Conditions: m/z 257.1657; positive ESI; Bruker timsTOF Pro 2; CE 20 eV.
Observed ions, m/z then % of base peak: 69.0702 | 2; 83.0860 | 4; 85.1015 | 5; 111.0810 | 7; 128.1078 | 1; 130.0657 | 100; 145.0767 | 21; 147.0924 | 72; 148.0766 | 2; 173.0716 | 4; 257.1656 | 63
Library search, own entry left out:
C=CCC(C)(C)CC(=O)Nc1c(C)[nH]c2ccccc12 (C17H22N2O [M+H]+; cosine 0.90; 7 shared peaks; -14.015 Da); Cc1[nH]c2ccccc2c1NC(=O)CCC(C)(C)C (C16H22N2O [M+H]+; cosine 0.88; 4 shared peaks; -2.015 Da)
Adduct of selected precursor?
[M+H]+
What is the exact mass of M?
256.1576
Formula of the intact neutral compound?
C16H20N2O
Key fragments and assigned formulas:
147.0924 C9H11N2+; 145.0767 C9H9N2+; 130.0657 C9H8N+; 111.0810 C7H11O+; 85.1015 C6H13+
Total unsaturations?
8
Annotated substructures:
amide, benzene ring, indole
Deduced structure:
C=CC(C)(C)CC(=O)Nc1c(C)[nH]c2ccccc12
What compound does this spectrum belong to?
3,3-dimethyl-N-(2-methyl-1H-indol-3-yl)pent-4-enamide
